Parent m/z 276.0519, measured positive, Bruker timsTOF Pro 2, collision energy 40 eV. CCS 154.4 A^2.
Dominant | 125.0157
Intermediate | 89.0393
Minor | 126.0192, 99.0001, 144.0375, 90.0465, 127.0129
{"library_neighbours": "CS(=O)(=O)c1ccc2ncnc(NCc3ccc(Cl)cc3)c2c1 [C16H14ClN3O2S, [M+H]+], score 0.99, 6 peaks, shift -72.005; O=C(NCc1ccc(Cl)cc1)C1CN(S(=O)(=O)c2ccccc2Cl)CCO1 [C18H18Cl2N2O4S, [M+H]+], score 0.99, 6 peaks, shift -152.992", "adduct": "[M+H]+", "candidate_formulas": "C6H15ClFN5S2 (+1.7 ppm), C8H12F3NO4S (+2.6 ppm), C11H9ClF3N3 (+3.3 ppm), C12H10N3O3P (-4.9 ppm); 36 CHNOPSFCl formulas within 10 ppm", "formula": "C11H9ClF3N3", "diagnostic_ions": "125.0157 = chlorobenzyl", "smiles": "FC(F)(F)c1c[nH]c(NCc2ccccc2Cl)n1"}
